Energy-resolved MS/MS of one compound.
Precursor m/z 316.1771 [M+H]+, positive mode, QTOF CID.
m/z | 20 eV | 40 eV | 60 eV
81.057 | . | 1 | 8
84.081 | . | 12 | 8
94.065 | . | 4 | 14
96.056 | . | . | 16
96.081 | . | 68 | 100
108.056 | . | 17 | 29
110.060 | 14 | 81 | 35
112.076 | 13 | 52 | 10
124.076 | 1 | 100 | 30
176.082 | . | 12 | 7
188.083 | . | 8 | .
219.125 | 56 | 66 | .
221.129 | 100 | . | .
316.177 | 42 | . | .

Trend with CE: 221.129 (C12H17N2O2+) dominant early, 96.081 (C6H10N+) dominant late.
Question: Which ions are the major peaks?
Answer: 221.129 C12H17N2O2+; 219.125 C11H15N4O+; 176.082 C9H10N3O+; 124.076 C7H10NO+; 112.076 C6H10NO+; 110.060 C6H8NO+; 108.056 C5H6N3+; 96.081 C6H10N+
Question: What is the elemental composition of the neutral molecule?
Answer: C16H21N5O2
Question: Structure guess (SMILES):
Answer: Cc1nc(CN2CCC(C(=O)Nc3ncccn3)CC2)oc1C
